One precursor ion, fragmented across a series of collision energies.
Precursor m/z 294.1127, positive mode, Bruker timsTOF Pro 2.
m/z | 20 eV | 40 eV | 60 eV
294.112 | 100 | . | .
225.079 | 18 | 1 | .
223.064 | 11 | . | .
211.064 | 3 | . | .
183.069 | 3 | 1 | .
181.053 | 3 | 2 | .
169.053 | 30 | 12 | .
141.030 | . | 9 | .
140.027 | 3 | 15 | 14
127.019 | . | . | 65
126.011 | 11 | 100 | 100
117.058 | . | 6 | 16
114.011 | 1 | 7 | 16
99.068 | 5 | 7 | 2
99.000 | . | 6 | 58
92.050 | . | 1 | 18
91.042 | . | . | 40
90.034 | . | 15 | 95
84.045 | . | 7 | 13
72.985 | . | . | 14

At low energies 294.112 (C13H17ClN5O+) dominates the spectrum; 126.011 (C6H5ClN+) does so at high energies.
Ionization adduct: [M+H]+. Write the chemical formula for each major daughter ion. 225.079 C11H14ClN2O+; 223.064 C11H12ClN2O+; 169.053 C8H10ClN2+; 140.027 C7H7ClN+; 126.011 C6H5ClN+; 117.058 C8H7N+; 114.011 C5H5ClN+; 92.050 C6H6N+. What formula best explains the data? C13H16ClN5O. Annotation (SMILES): Clc1cccnc1CN1CCOC(Cn2ccnn2)C1.
